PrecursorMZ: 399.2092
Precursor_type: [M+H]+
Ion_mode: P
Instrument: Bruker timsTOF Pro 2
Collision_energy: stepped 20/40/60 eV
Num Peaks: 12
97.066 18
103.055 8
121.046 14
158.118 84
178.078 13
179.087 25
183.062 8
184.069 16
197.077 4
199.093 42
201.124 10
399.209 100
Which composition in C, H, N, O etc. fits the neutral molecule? C23H27FN2O3. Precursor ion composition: C23H28FN2O3+. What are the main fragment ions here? 199.093 C14H12F+, 158.118 C8H16NO2+, 97.066 C6H9O+. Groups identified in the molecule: urea, benzene ring, morpholine, aryl fluoride. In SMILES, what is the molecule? O=C(NC(Cc1ccccc1)c1ccccc1F)N1CCOC2(CCOCC2)C1.
